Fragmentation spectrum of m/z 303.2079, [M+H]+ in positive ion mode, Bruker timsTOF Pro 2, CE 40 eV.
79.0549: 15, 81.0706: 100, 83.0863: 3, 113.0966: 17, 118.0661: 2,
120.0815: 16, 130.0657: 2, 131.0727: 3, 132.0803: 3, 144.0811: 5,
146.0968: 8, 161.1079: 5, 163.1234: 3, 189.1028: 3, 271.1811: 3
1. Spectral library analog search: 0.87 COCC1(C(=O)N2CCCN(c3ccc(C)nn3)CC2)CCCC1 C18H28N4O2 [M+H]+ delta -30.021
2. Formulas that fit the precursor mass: C18H26N2O2 (+4.0 ppm), C13H27ClN6 (+6.8 ppm), C13H24F2N6 (-8.0 ppm), C23H26 (-9.4 ppm); 13 CHNOPSFCl formulas within 10 ppm
3. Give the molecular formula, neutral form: C18H26N2O2
4. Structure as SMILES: COCC1(C(=O)N2CCC(c3ccncc3)CC2)CCCC1
5. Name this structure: 4-{1-[1-(methoxymethyl)cyclopentanecarbonyl]piperidin-4-yl}pyridine
